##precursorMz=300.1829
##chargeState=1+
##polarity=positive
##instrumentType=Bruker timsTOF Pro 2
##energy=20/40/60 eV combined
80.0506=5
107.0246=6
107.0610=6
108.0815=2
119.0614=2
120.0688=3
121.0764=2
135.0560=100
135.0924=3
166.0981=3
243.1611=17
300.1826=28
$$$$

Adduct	[M+H]+
Formula	C16H21N5O
Smiles	CC(C)c1ncc(CN(C)C(=O)c2cn3c(n2)CCC3)cn1
